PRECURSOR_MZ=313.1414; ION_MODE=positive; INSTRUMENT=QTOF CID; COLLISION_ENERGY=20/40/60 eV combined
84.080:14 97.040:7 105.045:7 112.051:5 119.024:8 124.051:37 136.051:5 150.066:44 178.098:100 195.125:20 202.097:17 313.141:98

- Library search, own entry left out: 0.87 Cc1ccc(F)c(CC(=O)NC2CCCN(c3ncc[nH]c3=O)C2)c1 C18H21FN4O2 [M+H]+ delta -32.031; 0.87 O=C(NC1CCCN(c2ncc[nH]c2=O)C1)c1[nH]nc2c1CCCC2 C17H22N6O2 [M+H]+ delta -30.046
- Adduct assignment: [M+H]+
- MolecularFormula: C15H16N6O2
- Assign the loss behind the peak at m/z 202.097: C4H5N3O
- Can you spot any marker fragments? 84.080 = tetrahydropyridinium (piperidine type)
- Please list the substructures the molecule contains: amide; nitrile; piperidine
- Proposed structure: O=C(NC1CCCN(c2ncc[nH]c2=O)C1)c1cc(C#N)c[nH]1
